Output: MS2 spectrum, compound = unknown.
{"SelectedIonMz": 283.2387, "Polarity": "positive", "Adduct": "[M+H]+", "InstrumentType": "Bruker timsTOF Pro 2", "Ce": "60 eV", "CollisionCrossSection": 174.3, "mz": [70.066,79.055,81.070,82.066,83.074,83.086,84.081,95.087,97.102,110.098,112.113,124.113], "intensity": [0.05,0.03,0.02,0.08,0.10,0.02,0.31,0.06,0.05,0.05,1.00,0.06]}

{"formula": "C16H30N2O2", "smiles": "CC(N)C1CCCN(C(=O)COC2CCCCC2C)C1"}
